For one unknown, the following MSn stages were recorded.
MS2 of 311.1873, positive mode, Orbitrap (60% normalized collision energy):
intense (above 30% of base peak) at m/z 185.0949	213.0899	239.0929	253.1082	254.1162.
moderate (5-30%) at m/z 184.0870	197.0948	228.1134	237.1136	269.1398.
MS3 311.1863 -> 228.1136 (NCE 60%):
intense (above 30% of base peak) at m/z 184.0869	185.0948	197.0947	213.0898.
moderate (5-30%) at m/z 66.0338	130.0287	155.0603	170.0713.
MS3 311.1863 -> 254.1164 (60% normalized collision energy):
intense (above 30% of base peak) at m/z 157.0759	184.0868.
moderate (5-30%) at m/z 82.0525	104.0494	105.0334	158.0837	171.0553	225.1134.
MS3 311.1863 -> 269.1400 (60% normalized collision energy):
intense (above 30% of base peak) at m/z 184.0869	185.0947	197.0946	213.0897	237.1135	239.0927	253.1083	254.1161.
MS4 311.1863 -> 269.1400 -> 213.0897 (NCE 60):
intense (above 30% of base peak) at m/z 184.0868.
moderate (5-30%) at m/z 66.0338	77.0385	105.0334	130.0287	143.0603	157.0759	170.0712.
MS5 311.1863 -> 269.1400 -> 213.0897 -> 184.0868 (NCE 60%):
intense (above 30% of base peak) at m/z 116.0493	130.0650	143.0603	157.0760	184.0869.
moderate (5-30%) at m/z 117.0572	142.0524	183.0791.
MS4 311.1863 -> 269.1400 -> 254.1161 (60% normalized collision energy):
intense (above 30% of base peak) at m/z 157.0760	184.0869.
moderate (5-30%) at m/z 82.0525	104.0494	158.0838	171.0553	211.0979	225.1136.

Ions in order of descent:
C18H23N4O+ -(C4H9)-> C14H14N4O+
C18H23N4O+ -(C3H6)-> C15H17N4O+ -(CH3)-> C14H14N4O+
adduct	[M+H]+
formula	C18H22N4O
smiles	COc1ccccc1-c1c(C)nn2c(NC(C)C)cc(C)nc12
